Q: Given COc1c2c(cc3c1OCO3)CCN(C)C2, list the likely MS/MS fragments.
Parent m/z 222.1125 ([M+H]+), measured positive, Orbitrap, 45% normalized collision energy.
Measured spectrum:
strong (>30%): 44.049 179.070
medium (5-30%): 91.054 93.070 121.065 135.080 193.086 222.113
weak (<5%): 105.070 133.065 164.107 165.055
